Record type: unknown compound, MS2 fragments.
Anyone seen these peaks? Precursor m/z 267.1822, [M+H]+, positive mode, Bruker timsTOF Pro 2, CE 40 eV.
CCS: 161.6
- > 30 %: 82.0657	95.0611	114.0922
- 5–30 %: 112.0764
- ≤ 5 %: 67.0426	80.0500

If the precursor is [M+H]+, then M = 267.1822 - 1.0073 = 266.1749 Da.
How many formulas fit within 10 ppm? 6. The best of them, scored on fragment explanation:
C10H23FN4O3 -1.9 ppm, 60%
C13H22N4O2 +2.4 ppm, 100%
C11H27N2O3P -3.8 ppm, 20%
C12H26O6 +7.5 ppm, 0%
Going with C13H22N4O2 here - most fragments fit it, +2.4 ppm off, RDBE 5.
Breaking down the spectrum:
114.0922 C6H12NO+, loss of C7H11N3O
112.0764 C6H10NO+, loss of C7H13N3O
95.0611 C5H7N2+, loss of C8H16N2O2
82.0657 C5H8N+, loss of C8H15N3O2
Suggested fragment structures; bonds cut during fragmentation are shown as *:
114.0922 *C1CC(OC)CN1C
112.0764 *C1CC(OC)CN1C
95.0611 *Cc1cnn(C)c1
82.0657 *C1CC(*)N(C)C1
Taken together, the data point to O(C)C1CC(C(=O)N(C)Cc2cnn(C)c2)N(C)C1 (C13H22N4O2).
